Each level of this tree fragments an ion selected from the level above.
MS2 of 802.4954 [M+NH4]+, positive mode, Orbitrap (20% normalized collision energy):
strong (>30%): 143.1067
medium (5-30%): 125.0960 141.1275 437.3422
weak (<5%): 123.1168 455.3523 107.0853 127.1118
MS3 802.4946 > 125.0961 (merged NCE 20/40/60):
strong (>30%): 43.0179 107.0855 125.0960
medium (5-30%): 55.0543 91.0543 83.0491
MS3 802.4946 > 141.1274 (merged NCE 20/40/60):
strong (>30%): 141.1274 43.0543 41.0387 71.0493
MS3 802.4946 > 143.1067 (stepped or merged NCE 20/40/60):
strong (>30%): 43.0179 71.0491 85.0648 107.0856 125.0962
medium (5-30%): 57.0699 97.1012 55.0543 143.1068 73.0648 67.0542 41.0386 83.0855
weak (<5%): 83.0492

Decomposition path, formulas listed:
C41H72NO14+ -(C33H59NO13)-> C8H13O+
C41H72NO14+ -(C32H55NO13)-> C9H17O+
C41H72NO14+ -(C33H57NO12)-> C8H15O2+
Q: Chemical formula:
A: C41H68O14
Q: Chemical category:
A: Steroidal glycosides
Q: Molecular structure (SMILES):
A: CC(C)(O)C1CCC(C)(C2C(O)CC3(C)C4CC(O)C5C(C)(C)C(OC6OCC(O)C(O)C6OC6OC(CO)C(O)C(O)C6O)CCC56CC46CCC23C)O1
Q: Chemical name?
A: Astragaloside III
Q: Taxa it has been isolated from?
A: Astragalus mongholicus, Astragalus membranaceus, Astragalus sieversianus, among others
